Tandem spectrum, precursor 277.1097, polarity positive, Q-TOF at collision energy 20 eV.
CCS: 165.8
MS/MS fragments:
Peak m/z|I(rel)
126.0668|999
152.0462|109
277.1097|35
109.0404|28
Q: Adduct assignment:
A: [M+H]+
Q: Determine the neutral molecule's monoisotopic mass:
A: 276.1023
Q: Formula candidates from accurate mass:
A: C13H13FN4O2 (+0.6 ppm), C15H17ClN2O (-1.9 ppm), C12H17FO6 (+5.5 ppm), C11H12F4N4 (+9.5 ppm); 28 CHNOPSFCl formulas within 10 ppm
Q: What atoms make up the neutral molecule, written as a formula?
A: C13H13FN4O2
Q: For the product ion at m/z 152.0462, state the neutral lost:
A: C7H8FN
Q: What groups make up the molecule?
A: methoxy, urea, benzene ring, pyrimidine, aryl fluoride
Q: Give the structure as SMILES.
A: COc1nccc(NC(=O)NCc2cccc(F)c2)n1
